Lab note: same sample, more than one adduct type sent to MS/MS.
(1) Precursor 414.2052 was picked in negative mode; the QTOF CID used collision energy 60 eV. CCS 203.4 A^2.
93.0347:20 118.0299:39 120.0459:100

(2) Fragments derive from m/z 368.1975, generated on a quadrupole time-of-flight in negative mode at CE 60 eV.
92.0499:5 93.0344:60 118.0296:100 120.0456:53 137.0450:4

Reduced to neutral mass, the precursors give 369.2070 from 414.2052 as [M+HCOO]-; 369.2048 from 368.1975 as [M-H]-.
Q: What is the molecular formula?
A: C21H27N3O3
Q: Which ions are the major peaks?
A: from the [M-H]- precursor, 120.0456 C7H6NO-; 118.0296 C7H4NO-; 93.0344 C6H5O-; 92.0499 C6H6N-
Q: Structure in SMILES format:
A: Cc1noc(C)c1CC(=O)NC1CC2(CCN(C)CC2)Oc2ccccc21
